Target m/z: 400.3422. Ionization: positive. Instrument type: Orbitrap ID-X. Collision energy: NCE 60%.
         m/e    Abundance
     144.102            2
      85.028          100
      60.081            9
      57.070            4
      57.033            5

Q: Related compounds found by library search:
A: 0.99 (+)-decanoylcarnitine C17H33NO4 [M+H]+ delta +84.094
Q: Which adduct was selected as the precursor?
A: [M]+
Q: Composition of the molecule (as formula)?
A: C23H46NO4+
Q: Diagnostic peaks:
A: 85.028 = acylcarnitine marker, 60.081 = protonated trimethylamine, 57.070 = butyl cation
Q: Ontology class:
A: Fatty Acyls / Fatty acid esters
Q: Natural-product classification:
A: Fatty acids; Fatty esters; Fatty acyl carnitines
Q: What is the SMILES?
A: CCCCCCCCCCCCCCCC(=O)OC(CC(=O)O)C[N+](C)(C)C
Q: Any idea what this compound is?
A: L-Palmitoylcarnitine
Q: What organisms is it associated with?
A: Homo sapiens
